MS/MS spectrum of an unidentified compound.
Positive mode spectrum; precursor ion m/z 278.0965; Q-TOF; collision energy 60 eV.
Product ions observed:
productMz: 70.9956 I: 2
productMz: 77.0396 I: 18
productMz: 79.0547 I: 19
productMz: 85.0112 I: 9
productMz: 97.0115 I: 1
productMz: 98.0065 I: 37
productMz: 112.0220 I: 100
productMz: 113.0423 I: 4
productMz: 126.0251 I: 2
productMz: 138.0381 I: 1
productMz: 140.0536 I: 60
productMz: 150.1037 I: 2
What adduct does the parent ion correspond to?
[M+H]+
Which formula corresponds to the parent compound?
C13H15N3O2S
Putative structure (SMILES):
O=c1sc2c(n1Cc1noc(C3CC3)n1)CCCC2
